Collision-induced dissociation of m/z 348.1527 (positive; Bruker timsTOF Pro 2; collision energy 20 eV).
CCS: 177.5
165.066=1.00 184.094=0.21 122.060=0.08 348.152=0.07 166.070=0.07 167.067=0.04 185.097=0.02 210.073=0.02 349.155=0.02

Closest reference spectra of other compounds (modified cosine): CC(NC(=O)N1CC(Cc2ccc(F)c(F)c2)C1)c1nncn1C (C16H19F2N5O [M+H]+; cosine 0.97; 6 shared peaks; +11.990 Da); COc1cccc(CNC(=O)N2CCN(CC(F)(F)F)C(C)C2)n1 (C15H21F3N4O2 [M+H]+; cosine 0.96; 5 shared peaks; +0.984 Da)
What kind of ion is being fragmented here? [M+H]+
Formulas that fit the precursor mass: C10H26FN5O3S2 (-2.0 ppm), C18H19F2N3O2 (+2.6 ppm), C8H17F4N9O2 (+3.7 ppm); 60 CHNOPSFCl formulas within 10 ppm
What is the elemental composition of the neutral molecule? C18H19F2N3O2
Top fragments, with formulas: 184.094 C10H12F2N+; 165.066 C8H9N2O2+; 122.060 C7H8NO+
Tentative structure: COc1cccc(CNC(=O)N2CCCC2c2ccc(F)c(F)c2)n1
